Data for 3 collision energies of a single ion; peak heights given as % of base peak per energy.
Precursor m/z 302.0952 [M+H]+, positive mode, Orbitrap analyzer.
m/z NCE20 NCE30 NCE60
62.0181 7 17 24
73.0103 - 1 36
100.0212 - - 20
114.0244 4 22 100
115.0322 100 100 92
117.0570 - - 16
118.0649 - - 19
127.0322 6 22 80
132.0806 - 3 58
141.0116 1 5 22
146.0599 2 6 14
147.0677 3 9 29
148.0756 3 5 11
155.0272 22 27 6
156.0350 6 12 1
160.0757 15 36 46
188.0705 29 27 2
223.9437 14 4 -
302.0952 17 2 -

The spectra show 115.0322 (C4H7N2S+) as the strongest signal at low energy, with 114.0244 (C4H6N2S+) taking its place at high energy.
Main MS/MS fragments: 188.0705 C11H10NO2+; 160.0757 C10H10NO+; 156.0350 C6H8N2OS+; 155.0272 C6H7N2OS+; 148.0756 C9H10NO+; 147.0677 C9H9NO+; 146.0599 C9H8NO+; 141.0116 C5H5N2OS+
What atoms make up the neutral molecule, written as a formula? C15H15N3O2S
Give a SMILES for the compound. Cc1cnc(NC(=O)COc2cccc3c2ccn3C)s1
